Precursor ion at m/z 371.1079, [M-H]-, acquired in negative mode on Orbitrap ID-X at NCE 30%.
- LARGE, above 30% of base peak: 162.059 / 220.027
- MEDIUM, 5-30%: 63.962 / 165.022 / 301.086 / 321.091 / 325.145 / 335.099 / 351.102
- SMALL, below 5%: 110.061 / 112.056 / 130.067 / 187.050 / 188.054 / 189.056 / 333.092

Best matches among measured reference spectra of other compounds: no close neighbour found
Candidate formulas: C12H20N8O2S2 (+0.3 ppm), C15H27F2O2PS2 (-1.7 ppm), C16H19ClF2N4O2 (-3.4 ppm); 64 CHNOPSFCl formulas within 5 ppm
Formula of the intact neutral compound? C16H19ClF2N4O2
What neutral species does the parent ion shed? FH (hydrogen fluoride) to 351.102
Predicted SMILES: Cn1c(CNC(=O)N2CCC(F)(F)C(CO)C2)nc2cccc(Cl)c21
Proper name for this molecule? N-[(7-chloro-1-methyl-1H-1,3-benzodiazol-2-yl)methyl]-4,4-difluoro-3-(hydroxymethyl)piperidine-1-carboxamide
